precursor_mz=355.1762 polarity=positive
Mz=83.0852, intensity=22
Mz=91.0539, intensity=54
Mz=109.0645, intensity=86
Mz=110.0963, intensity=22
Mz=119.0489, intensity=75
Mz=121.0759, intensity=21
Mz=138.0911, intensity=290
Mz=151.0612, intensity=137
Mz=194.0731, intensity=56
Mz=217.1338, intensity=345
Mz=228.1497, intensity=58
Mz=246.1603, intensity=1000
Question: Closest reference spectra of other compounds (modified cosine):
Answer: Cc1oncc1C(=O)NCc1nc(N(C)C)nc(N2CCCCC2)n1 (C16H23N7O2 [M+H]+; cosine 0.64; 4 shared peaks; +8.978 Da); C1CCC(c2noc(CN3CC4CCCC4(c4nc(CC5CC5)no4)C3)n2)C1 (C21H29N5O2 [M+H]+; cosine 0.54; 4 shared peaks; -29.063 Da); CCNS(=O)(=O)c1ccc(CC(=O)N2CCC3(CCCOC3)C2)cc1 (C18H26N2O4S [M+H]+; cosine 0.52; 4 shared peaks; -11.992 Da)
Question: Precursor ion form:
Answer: [M+H]+
Question: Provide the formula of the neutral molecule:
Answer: C19H22N4O3
Question: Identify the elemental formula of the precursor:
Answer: C19H23N4O3+
Question: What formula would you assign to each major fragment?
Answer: 246.1603 C14H20N3O+, 217.1338 C13H17N2O+, 138.0911 C8H12NO+
Question: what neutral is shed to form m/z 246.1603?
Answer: C5H3NO2
Question: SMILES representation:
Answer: Cc1oncc1C(=O)Nc1ccc(NC(=O)C2CC23CCNCC3)cc1
Question: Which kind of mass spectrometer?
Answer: Orbitrap ID-X
Question: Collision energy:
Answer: NCE 30
